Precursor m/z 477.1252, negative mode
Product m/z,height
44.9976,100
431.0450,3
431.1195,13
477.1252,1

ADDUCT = [M+HCOO]-
NEUTRAL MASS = 432.1274
FORMULA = C22H25ClN2O3S
FRAGMENTS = 431.1195 C22H24ClN2O3S-
NEUTRAL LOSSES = CH2O2 (formic acid from the adduct) to 431.1195
NAME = N-bicyclo[2.2.1]hept-2-yl-4-[(2-chlorobenzyl)(methylsulfonyl)amino]benzamide
SMILES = CS(=O)(=O)N(Cc1ccccc1Cl)c1ccc(C(=O)NC2CC3CCC2C3)cc1
INSTRUMENT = Orbitrap ID-X
COLLISION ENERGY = 15% (normalized)
